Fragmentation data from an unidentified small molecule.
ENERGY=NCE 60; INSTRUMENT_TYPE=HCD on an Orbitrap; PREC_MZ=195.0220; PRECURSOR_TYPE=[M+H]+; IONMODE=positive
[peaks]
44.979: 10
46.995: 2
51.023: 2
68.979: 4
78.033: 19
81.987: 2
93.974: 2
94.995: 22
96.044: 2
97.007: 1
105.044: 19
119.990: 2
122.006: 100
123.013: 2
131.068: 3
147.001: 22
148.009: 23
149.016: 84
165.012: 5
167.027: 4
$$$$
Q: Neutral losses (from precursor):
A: CO (carbon monoxide) to 167.027, CH2O (formaldehyde) to 165.012, CH2O2 (formic acid (or H2O + CO)) to 149.016
Q: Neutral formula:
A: C8H6N2O2S
Q: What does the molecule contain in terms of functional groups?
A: carboxylic acid, thiophene, pyrimidine
Q: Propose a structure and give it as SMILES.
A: Cc1csc2c(C(=O)O)ncnc12
